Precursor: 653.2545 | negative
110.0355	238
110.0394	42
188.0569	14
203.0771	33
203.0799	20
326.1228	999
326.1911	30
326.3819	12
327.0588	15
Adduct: [2M-H]-
Formula: C14H16F3N5O
Fragments: 110.0355 C4H4N3O-
Smiles: Cn1cc(C(F)(F)F)nc1C1CCCN(C(=O)c2cc[nH]n2)C1
Instrument: Bruker timsTOF Pro 2
Collision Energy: 20/40/60 eV combined
Ccs: 241.6
